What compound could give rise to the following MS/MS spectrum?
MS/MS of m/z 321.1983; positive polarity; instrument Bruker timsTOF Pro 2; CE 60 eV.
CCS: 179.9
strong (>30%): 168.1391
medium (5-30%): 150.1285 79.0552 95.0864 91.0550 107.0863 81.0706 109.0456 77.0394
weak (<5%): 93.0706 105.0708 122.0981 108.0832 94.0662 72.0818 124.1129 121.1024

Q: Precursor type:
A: [M+H]+
Q: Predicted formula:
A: C18H25FN2O2
Q: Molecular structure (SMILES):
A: O=C(NCc1ccc(F)cc1)C(C)N1CC2CCC(O)CC2C1
